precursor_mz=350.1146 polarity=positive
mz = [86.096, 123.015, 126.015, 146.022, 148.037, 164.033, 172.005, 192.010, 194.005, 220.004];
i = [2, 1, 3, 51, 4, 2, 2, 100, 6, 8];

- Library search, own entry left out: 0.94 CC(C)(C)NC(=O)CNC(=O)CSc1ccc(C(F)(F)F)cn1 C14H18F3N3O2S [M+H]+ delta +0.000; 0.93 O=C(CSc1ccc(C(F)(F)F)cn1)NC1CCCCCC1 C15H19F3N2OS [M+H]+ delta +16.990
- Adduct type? [M+H]+
- Which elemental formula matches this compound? C14H18F3N3O2S
- Annotated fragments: 220.004 C8H5F3NOS+; 192.010 C7H5F3NS+; 148.037 C6H5F3N+; 146.022 C6H3F3N+; 126.015 C6H2F2N+
- Identify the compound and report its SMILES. FC(F)(F)c1ccc(SCC(=O)NC(C(N)=O)C(C)(C)C)nc1
- Instrument: Bruker timsTOF Pro 2
- Collision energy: 60 eV
- Collision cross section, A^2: 180.3
